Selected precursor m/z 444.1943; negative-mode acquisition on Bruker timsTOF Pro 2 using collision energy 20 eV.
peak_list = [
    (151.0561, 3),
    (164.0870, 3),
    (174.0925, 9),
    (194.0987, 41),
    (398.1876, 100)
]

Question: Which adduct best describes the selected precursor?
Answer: [M+HCOO]-
Question: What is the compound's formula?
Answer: C22H26FN3O3
Question: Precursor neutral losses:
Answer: CH2O2 (formic acid from the adduct) to 398.1876
Question: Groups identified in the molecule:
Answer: urea; benzene ring; pyridine; morpholine; aryl fluoride
Question: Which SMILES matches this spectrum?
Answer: Cc1cc(C2CN(C(=O)NCc3ccc(OCC4CC4)nc3)CCO2)ccc1F
Question: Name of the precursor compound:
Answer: N-{[6-(cyclopropylmethoxy)pyridin-3-yl]methyl}-2-(4-fluoro-3-methylphenyl)morpholine-4-carboxamide
